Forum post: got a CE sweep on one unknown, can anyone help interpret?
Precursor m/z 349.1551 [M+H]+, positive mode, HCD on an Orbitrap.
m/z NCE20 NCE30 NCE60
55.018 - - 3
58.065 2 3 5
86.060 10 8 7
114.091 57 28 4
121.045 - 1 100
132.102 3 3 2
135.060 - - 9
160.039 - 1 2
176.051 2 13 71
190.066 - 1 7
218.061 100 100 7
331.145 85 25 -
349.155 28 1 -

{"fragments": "331.145 C18H20FN2O3+; 218.061 C12H9FNO2+; 176.051 C10H7FNO+; 114.091 C6H12NO+; 86.060 C4H8NO+", "formula": "C18H21FN2O4", "smiles": "O=C(CCc1ncc(-c2ccccc2F)o1)N1CCOCC1CCO"}
